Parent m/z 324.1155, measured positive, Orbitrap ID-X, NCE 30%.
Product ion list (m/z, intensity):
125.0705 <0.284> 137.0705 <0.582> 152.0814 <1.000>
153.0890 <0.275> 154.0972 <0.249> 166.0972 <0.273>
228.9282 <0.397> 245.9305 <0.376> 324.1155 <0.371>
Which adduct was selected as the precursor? [M+H]+. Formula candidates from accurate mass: C15H15F2N3O3 (+0.2 ppm), C12H19ClF5NO (+2.1 ppm), C10H18F5N3OS (-2.6 ppm), C9H21Cl2F2N5O (-2.8 ppm), C10H16ClF2N7O (+2.9 ppm); 28 CHNOPSFCl formulas within 5 ppm. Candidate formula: C15H15F2N3O3. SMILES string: Cn1[nH]c(=O)c2c1CN(C(=O)COc1cc(F)cc(F)c1)CC2.
